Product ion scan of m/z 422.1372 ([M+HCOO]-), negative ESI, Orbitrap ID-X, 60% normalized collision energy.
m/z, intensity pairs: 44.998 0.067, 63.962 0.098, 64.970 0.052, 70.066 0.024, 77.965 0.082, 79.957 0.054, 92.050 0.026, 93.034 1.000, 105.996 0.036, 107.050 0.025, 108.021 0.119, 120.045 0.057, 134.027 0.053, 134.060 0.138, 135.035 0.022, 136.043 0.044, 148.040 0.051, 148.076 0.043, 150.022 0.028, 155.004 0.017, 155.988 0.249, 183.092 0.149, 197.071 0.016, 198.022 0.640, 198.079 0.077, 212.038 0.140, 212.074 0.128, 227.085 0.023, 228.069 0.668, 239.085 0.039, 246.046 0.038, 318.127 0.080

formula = C18H23N3O4S
groups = amide, sulfonamide, benzene ring, pyridine
smiles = c1cc(CNC(=O)COc2ccc(S(=O)(=O)NC(C)CC)cc2)ccn1
